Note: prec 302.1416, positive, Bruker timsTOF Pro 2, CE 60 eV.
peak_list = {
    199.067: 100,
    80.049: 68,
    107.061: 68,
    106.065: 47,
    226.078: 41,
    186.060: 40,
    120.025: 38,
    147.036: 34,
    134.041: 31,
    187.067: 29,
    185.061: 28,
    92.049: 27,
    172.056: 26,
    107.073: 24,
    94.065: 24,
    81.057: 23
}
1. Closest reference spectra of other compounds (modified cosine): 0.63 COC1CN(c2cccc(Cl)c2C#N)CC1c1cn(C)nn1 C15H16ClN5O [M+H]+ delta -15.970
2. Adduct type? [M+H]+
3. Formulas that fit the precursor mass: C12H25F2NOS2 (-0.8 ppm), C15H16FN5O (+1.4 ppm), C14H20FNO5 (+5.9 ppm), C9H21ClFN5O3 (+8.7 ppm), C12H20FN5OS (-9.7 ppm); 30 CHNOPSFCl formulas within 10 ppm
4. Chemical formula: C15H16FN5O
5. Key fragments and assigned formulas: 199.067 C12H8FN2+; 107.061 C6H7N2+; 80.049 C5H6N+
6. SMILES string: COC1CN(c2ccc(F)cc2C#N)CC1c1cn(C)nn1
